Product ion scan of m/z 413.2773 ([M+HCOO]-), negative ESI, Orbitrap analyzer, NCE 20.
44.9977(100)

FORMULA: C19H36N4O3
GROUPS: tertiary amine, urea, morpholine
SMILES: CC(CNC(=O)NCC1(N2CCOCC2)CCCCC1)N1CCOCC1
